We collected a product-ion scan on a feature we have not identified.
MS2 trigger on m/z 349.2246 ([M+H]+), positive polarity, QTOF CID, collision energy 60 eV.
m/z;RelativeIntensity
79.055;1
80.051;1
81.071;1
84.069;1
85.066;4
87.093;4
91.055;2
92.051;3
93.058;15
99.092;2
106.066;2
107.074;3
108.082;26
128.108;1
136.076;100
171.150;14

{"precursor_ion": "C18H29N4O3+", "fragments": "171.150 C9H19N2O+; 136.076 C8H10NO+; 108.082 C7H10N+; 93.058 C6H7N+; 87.093 C4H11N2+; 85.066 C5H9O+", "formula": "C18H28N4O3", "smiles": "Cc1cc(C)c(CNC(=O)N2CCN(CC3CCCO3)CC2)c(=O)[nH]1"}
